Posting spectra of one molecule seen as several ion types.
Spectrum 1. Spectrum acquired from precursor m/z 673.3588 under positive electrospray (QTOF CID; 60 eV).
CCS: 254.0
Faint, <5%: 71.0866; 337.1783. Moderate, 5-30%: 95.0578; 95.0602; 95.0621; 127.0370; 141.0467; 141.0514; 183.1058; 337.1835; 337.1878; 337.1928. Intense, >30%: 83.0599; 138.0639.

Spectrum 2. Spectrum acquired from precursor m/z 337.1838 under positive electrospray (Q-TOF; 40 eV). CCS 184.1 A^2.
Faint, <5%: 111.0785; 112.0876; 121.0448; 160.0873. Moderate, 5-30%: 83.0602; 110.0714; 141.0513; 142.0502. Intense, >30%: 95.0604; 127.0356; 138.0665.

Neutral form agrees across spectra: 336.1758 from 673.3588 as [2M+H]+, 336.1765 from 337.1838 as [M+H]+.
{"formula": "C17H22F2N4O", "fragments": "from the [2M+H]+ precursor, 337.1835 C17H23F2N4O+; 95.0602 C5H7N2+; 83.0599 C4H7N2+; 71.0866 C5H11+", "smiles": "Cn1cc(CNC(=O)NC(c2ccc(F)cc2F)C(C)(C)C)cn1"}
